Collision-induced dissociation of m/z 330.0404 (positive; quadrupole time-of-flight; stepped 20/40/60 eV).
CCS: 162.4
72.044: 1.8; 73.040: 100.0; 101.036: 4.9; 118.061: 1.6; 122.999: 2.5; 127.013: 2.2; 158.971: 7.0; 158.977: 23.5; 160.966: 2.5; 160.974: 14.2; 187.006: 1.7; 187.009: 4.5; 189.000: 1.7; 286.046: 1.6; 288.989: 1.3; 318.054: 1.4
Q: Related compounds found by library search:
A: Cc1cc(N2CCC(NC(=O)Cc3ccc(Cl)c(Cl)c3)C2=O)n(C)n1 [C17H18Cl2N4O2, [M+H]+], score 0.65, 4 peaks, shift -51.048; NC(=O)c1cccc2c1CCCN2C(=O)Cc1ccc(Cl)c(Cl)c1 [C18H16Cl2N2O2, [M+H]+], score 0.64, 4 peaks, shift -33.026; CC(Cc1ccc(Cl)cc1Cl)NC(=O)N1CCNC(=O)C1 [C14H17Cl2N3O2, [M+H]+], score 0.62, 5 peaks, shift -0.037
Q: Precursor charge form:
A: [M+H-NH3]+
Q: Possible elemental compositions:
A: C13H16Cl2N4O3 (-0.8 ppm), C11H11F5N2O5 (+2.5 ppm), C22H9F3O (-2.5 ppm), C17H7FN6O2 (-5.1 ppm), C19H11ClN4O (-7.1 ppm); 124 CHNOPSFCl formulas within 10 ppm
Q: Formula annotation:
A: C13H16Cl2N4O3
Q: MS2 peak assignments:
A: 158.977 C7H5Cl2+, 101.036 C3H5N2O2+, 73.040 C2H5N2O+
Q: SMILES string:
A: C(c1ccc(Cl)cc1Cl)C(C)NC(=O)NC(C(N)=O)C(N)=O
